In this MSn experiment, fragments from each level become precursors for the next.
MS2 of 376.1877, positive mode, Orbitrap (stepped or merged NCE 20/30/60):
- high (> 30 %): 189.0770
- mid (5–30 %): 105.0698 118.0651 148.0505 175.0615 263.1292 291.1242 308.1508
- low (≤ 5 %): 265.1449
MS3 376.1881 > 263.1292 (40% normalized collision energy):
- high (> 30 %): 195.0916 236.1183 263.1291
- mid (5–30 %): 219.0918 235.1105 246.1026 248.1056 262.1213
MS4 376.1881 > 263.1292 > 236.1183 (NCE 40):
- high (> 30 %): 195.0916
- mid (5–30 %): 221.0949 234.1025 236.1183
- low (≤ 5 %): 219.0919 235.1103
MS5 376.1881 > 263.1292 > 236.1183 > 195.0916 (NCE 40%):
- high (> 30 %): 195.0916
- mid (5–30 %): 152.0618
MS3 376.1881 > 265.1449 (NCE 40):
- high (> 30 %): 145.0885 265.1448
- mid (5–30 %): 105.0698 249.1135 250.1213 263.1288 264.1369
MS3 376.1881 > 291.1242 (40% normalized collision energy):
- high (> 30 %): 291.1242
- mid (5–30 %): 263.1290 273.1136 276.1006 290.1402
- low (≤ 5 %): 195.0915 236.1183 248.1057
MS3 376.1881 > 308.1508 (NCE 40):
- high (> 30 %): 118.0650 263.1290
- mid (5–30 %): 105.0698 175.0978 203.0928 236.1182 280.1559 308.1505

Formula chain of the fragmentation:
C20H22N7O+ -(C3H7N3)-> C17H15N4O+
C20H22N7O+ -(C3H4N2)-> C17H18N5O+
{"adduct": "[M+H]+", "formula": "C20H21N7O", "smiles": "Cn1cc(-c2nn(C)cc2C(=O)NCc2cccc(Cn3cccn3)c2)cn1"}
